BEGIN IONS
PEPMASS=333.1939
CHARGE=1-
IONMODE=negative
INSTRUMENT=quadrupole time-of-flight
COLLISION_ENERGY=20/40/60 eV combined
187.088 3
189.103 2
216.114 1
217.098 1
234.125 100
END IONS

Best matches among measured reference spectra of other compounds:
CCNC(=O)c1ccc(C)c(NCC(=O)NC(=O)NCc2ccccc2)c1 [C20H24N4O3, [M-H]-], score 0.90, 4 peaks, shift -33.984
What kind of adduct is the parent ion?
[M-H]-
Candidate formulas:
C14H27FN4O4 (-1.4 ppm), C17H26N4O3 (+2.1 ppm), C16H30O7 (+6.1 ppm), C17H26F4N2 (-6.1 ppm), C15H25F3N4O (+9.4 ppm); 20 CHNOPSFCl formulas within 10 ppm
Which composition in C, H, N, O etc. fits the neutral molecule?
C17H26N4O3
Enter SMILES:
Cc1ccc(C(=O)N(C)C)cc1NCC(=O)NC(=O)NC(C)(C)C
